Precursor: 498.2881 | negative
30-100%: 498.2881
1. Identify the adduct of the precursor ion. [M-H]-
2. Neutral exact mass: 499.2968
3. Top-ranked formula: C26H45NO6S
4. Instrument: Orbitrap ID-X
5. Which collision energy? 20% (normalized)
